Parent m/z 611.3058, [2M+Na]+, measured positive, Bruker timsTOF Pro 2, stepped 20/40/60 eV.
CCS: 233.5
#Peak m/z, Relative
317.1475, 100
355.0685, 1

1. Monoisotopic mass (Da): 294.1580
2. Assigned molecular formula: C15H22N2O4
3. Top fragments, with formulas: 317.1475 C15H22N2NaO4+
